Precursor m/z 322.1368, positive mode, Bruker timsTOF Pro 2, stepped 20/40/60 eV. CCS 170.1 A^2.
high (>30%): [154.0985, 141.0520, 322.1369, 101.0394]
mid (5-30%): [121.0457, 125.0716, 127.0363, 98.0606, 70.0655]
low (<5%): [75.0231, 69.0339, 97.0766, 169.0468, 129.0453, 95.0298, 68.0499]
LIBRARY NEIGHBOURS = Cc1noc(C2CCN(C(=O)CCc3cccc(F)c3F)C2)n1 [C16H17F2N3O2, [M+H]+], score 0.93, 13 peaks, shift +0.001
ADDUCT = [M+H]+
NEUTRAL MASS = 321.1289
FORMULA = C16H17F2N3O2
RDBE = 9
GROUPS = amide; benzene ring; pyrrolidine; aryl fluoride
SMILES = Cc1noc(C2CCN(C(=O)CCc3cc(F)ccc3F)C2)n1
